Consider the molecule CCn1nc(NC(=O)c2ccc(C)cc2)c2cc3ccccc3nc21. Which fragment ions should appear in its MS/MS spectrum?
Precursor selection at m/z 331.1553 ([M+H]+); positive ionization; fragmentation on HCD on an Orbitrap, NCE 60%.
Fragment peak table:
91.0539:105 109.0644:66 119.0488:999 155.0600:36 184.0742:25 186.0660:32 212.1056:22 285.1138:32 331.1554:26
